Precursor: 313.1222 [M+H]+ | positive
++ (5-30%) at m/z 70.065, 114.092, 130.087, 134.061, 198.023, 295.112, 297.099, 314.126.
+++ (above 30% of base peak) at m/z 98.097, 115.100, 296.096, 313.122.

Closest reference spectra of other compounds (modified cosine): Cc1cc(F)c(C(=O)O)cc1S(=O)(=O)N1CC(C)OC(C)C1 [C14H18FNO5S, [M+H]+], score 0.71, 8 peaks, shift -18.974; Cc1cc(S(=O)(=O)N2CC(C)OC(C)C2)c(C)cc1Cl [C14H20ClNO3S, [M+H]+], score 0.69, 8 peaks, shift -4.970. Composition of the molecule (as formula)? C14H20N2O4S. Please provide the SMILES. Cc1ccc(S(=O)(=O)N2CC(C)OC(C)C2)cc1C(N)=O. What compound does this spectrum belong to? 5-[(2,6-dimethylmorpholin-4-yl)sulfonyl]-2-methylbenzamide. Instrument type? Bruker timsTOF Pro 2. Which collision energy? 20 eV. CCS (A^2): 170.8.
